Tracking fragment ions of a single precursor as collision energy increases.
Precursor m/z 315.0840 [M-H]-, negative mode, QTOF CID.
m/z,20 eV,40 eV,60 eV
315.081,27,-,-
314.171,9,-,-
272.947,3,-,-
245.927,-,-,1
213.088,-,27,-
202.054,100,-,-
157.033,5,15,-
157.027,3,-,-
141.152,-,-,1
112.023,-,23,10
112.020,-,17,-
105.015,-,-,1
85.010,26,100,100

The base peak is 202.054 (C8H12NO3S-) when the collision energy is low and 85.010 (C4H5S-) when it is high.
- Write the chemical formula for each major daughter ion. 202.054 C8H12NO3S-; 157.033 C7H9O2S-; 112.023 C5H6NS-; 85.010 C4H5S-
- What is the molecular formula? C13H20N2O3S2
- Proposed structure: CCc1ncsc1C(=O)NC1CCC(S(C)(=O)=O)CC1
- Known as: 4-ethyl-N-(4-methanesulfonylcyclohexyl)-1,3-thiazole-5-carboxamide
